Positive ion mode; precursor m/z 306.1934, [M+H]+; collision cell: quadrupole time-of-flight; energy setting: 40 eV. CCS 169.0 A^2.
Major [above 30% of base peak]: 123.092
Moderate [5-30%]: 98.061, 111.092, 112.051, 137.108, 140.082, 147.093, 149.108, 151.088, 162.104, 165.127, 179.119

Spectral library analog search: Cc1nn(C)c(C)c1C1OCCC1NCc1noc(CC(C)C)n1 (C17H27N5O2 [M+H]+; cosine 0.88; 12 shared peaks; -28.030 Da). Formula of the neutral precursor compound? C15H23N5O2. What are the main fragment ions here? 162.104 C9H12N3+, 151.088 C8H11N2O+, 149.108 C9H13N2+, 147.093 C9H11N2+, 137.108 C8H13N2+, 123.092 C7H11N2+, 111.092 C6H11N2+, 98.061 C5H8NO+. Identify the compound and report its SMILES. CCc1nc(CNC2CCOC2c2c(C)nn(C)c2C)no1.
